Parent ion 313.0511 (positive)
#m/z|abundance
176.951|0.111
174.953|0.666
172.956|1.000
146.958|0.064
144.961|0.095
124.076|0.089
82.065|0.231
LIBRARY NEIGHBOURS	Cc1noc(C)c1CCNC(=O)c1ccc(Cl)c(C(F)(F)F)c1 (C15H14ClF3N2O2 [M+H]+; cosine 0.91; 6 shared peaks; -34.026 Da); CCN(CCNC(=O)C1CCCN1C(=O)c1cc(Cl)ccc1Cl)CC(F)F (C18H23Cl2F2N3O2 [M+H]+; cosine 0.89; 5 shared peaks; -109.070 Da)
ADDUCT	[M+H]+
FORMULA	C14H14Cl2N2O2
FRAGMENTS	172.956 C7H3Cl2O+; 144.961 C6H3Cl2+; 124.076 C7H10NO+; 82.065 C5H8N+
SMILES	c1ccc(Cl)c(C(=O)NCCc2c(C)noc2C)c1Cl
INSTRUMENT	Bruker timsTOF Pro 2
COLLISION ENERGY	40 eV
CCS	163.8
